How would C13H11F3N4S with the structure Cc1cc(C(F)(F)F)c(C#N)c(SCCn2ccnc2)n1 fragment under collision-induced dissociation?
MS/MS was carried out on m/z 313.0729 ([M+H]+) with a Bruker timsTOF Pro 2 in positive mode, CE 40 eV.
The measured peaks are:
[185.033(3)[C8H4F3N2+] 187.048(63)[C8H6F3N2+] 191.042(2) 198.019(3)[C9H6F2NS+] 199.015(4)[C8H5F2N2S+] 201.064(4) 205.024(37)[C10H6FN2S+] 211.048(10) 218.025(14)[C9H7F3NS+] 219.021(33)[C8H6F3N2S+] 225.030(8)[C10H7F2N2S+] 245.036(100)[C10H8F3N2S+]]
CCS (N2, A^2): 167.7
